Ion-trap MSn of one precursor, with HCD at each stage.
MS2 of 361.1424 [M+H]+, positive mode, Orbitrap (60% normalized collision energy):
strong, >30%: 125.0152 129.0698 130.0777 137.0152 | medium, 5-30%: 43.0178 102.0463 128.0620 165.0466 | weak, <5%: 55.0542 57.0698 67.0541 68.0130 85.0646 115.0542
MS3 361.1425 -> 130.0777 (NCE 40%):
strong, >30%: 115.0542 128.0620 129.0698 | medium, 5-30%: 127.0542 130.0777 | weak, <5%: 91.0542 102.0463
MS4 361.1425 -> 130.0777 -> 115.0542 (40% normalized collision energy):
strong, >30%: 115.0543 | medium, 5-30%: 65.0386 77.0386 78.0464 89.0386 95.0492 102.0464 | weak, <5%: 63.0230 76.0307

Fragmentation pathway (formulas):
C18H22ClN4O2+ -(C8H12ClN4O2)-> C10H10+ -(CH3)-> C9H7+
1. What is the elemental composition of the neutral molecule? C18H21ClN4O2
2. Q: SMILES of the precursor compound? CC1(Cn2cc(C(=O)NC3(c4ccc(Cl)cc4)CCC3)nn2)COC1
3. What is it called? N-[1-(4-chlorophenyl)cyclobutyl]-1-[(3-methyloxetan-3-yl)methyl]-1H-1,2,3-triazole-4-carboxamide
